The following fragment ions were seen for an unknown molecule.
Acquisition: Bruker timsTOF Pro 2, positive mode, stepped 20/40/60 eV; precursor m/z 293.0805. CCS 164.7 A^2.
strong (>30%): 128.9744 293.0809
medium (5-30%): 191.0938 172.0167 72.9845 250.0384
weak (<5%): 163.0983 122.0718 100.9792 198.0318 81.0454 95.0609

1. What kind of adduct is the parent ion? [M+H]+
2. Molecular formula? C13H13ClN4O2
3. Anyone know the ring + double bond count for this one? 9
4. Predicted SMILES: c1cnc(N2CCN(C(=O)c3ccc(Cl)o3)CC2)cn1
